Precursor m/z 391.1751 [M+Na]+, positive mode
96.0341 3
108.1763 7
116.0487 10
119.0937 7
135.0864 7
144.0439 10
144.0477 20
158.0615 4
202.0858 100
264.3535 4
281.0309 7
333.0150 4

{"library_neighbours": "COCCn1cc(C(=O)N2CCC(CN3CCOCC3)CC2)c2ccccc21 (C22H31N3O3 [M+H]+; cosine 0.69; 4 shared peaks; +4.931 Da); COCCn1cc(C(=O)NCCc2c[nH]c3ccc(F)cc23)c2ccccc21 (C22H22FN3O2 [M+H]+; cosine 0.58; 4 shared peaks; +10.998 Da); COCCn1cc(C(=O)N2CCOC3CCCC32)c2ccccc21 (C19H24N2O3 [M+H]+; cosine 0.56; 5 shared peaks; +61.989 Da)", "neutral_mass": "368.1848", "formula": "C20H24N4O3", "smiles": "COCCn1cc(C(=O)NC2(c3noc(C)n3)CCCC2)c2ccccc21", "name": "1-(2-methoxyethyl)-N-[1-(5-methyl-1,2,4-oxadiazol-3-yl)cyclopentyl]-1H-indole-3-carboxamide", "instrument": "Bruker timsTOF Pro 2", "collision_energy": "60 eV", "ccs": "202.2"}
